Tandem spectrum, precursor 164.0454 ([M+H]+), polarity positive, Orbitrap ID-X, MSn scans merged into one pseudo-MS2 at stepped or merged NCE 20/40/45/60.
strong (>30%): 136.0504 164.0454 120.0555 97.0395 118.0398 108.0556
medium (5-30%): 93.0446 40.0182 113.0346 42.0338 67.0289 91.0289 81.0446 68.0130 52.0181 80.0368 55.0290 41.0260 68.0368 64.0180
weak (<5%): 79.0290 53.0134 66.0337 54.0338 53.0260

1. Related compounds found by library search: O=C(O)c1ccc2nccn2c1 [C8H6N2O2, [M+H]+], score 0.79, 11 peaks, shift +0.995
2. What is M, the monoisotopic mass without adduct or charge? 163.0382
3. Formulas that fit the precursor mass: C7H5N3O2 (-0.3 ppm)
4. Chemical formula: C7H5N3O2
5. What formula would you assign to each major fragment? 136.0504 C6H6N3O+, 120.0555 C6H6N3+, 118.0398 C6H4N3+
6. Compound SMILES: O=C(O)c1cnc2nccn2c1
7. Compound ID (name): IMIDAZO[1,2-A]PYRIMIDINE-6-CARBOXYLIC ACID
